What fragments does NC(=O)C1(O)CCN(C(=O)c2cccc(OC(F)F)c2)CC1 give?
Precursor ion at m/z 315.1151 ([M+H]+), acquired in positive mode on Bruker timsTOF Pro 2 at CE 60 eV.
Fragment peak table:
171.0372:10 171.0261:22[C8H5F2O2+] 161.0417:3 143.0311:31[C7H5F2O+] 123.0358:6 121.0292:4 115.0361:11[C6H5F2+] 95.0296:100[C6H4F+] 92.0261:15[C6H4O+] 75.0234:16[C6H3+] 74.0156:6[C6H2+]
Ion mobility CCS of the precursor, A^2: 168.6
